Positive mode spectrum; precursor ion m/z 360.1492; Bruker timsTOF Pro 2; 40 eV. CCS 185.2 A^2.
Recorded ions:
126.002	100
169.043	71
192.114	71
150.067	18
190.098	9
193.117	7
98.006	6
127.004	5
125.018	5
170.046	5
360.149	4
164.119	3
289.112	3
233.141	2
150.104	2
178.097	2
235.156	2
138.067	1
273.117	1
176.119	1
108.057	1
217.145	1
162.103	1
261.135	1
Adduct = [M+H]+
Formula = C17H21N5O2S
Groups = amide; aniline nitrogen; morpholine; pyrrolidine; thiazole; pyrimidine
Smiles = Cc1ncsc1C(=O)N1CCOC(c2ccnc(N3CCCC3)n2)C1
